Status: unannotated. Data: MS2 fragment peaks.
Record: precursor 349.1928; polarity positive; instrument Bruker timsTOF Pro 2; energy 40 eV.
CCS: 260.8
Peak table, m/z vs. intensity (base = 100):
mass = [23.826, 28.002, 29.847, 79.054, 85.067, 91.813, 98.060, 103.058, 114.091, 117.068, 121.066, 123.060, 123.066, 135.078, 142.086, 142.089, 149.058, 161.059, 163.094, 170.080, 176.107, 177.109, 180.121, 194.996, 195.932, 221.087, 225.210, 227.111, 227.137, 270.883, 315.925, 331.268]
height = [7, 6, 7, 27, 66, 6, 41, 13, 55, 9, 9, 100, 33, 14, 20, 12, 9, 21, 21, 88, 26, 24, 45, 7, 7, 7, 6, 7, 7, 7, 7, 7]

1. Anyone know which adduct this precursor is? [M+H]+
2. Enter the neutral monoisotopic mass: 348.1849
3. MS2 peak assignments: 176.107 C11H14NO+, 170.080 C8H12NO3+, 142.086 C7H12NO2+, 123.066 C7H9NO+, 123.060 C8H8F+, 114.091 C6H12NO+, 98.060 C5H8NO+, 79.054 C6H7+
4. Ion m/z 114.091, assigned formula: C6H12NO+
5. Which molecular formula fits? C19H25FN2O3
6. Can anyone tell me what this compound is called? N-cyclopropyl-N-[2-(3-fluorophenyl)ethyl]-2-(3-hydroxy-2-oxoazepan-1-yl)acetamide
7. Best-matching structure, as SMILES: O=C1C(O)CCCCN1CC(=O)N(CCc1cccc(F)c1)C1CC1
